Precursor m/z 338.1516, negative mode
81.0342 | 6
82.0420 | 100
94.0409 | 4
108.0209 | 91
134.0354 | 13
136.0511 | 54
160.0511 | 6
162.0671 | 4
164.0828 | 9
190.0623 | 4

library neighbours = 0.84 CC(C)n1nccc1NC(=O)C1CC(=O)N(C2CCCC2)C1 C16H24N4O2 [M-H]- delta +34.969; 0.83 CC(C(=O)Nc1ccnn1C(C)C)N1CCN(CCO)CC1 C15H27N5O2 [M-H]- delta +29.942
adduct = [M-H]-
formula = C19H21N3O3
fragments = 164.0828 C8H10N3O-; 162.0671 C8H8N3O-; 160.0511 C8H6N3O-; 136.0511 C6H6N3O-; 134.0354 C6H4N3O-; 108.0209 C4H2N3O-; 82.0420 C3H4N3-; 81.0342 C5H5O-
groups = carboxylic acid, amide, benzene ring, pyrazole
smiles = O=C(O)C1CCC1C(=O)Nc1ccnn1C1CCCc2ccccc21
instrument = Bruker timsTOF Pro 2
collision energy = 60 eV
